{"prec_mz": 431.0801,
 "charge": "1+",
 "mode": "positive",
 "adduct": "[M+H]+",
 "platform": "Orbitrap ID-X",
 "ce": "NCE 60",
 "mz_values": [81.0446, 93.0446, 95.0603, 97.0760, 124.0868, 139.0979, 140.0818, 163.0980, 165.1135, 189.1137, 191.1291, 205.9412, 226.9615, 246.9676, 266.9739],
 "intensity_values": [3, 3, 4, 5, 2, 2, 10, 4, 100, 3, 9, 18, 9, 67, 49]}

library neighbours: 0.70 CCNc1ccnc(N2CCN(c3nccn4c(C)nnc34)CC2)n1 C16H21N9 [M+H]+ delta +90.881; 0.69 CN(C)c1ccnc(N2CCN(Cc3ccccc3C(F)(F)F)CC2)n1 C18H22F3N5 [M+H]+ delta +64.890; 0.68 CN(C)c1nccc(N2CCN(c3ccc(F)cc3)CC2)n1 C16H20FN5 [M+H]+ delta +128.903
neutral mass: 430.0728
formula: C16H18BrF3N6
smiles: CN(C)c1ccnc(N2CCN(c3ncc(Br)cc3C(F)(F)F)CC2)n1
